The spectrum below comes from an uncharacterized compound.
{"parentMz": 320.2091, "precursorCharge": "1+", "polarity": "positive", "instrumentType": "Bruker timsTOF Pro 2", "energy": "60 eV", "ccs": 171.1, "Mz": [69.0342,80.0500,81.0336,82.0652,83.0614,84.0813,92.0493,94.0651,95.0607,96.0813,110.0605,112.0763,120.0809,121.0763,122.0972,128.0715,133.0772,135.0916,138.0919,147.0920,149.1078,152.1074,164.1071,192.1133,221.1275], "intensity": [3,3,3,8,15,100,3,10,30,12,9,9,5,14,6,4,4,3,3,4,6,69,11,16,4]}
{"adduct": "[M+H]+", "neutral_mass": "319.2008", "precursor_ion": "C16H26N5O2+", "fragments": "192.1133 C10H14N3O+; 152.1074 C9H14NO+; 95.0607 C5H7N2+; 84.0813 C5H10N+; 83.0614 C4H7N2+", "diagnostic_ions": "84.0813 = tetrahydropyridinium (piperidine type)", "formula": "C16H25N5O2", "rdbe": "7", "groups": "amide; urea; piperidine; pyrrolidine; pyrazole", "smiles": "c1c(C)cnn1CC1CCCN1C(=O)C1CCCN(C(N)=O)C1"}
